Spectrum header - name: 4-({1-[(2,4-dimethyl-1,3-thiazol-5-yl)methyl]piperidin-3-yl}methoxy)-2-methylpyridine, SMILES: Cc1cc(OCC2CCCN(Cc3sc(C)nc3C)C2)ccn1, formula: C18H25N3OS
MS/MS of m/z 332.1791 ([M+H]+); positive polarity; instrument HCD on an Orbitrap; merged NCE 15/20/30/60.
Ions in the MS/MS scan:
+++, >30% | 223.1264 [C12H19N2S+]; 126.0368 [C6H8NS+]; 98.0960 [C6H12N+]
++, 5-30% | 332.1792 [C18H26N3OS+]; 85.0102
+, <5% | 207.1491 [C12H19N2O+]; 44.0493 [C2H6N+]
